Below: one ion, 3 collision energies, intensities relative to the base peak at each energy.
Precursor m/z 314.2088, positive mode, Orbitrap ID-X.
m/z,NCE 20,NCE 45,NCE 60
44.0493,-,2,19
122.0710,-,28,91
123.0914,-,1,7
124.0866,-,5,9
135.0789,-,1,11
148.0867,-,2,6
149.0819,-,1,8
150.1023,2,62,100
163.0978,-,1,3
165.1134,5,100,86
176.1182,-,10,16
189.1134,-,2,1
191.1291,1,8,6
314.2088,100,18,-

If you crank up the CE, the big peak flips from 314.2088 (C16H24N7+) to 150.1023 (C8H12N3+).
1. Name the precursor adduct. [M+H]+
2. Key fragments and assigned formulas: 176.1182 C10H14N3+; 165.1134 C8H13N4+; 150.1023 C8H12N3+; 135.0789 C7H9N3+; 122.0710 C6H8N3+; 44.0493 C2H6N+
3. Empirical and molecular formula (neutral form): C16H23N7
4. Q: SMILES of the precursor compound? CCc1cnc(N2CCN(c3ccc(N(C)C)nn3)CC2)nc1
